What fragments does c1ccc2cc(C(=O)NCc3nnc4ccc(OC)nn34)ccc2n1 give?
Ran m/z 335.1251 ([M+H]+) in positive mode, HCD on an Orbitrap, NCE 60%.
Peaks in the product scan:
92.0251 | 6; 128.0490 | 18; 129.0569 | 10; 146.0596 | 55;
151.0611 | 6; 156.0440 | 100; 161.0469 | 3; 163.0612 | 24;
185.0709 | 20
